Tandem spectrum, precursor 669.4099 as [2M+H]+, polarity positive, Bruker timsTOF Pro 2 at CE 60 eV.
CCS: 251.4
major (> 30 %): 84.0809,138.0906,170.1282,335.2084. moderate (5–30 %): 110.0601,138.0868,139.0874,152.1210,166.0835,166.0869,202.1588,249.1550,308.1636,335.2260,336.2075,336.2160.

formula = C17H26N4O3
fragments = 335.2084 C17H27N4O3+; 170.1282 C8H16N3O+; 166.0869 C9H12NO2+; 138.0906 C8H12NO+; 84.0809 C5H10N+
smiles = CCc1noc(CC)c1CC(=O)N1CCCC(N2CCNC2=O)C1
